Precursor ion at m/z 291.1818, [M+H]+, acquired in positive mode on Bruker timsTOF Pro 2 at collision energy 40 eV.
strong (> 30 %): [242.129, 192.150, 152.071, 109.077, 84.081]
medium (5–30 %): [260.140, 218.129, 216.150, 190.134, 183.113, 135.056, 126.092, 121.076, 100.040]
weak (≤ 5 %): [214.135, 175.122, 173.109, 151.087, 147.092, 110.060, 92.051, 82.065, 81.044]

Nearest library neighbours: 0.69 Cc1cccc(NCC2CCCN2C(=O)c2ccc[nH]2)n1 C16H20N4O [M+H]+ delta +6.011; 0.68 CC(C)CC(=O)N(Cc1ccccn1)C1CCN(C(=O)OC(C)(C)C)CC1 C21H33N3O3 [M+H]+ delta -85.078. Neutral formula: C15H22N4O2. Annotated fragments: 242.129 C14H16N3O+, 218.129 C12H16N3O+, 192.150 C11H18N3+, 183.113 C9H15N2O2+, 152.071 C8H10NO2+, 126.092 C7H12NO+, 109.077 C6H9N2+, 84.081 C5H10N+. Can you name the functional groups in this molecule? amide; pyridine; pyrrolidine. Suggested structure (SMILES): CNC(=O)CC(=O)N1CCCC1CNc1cccc(C)n1.
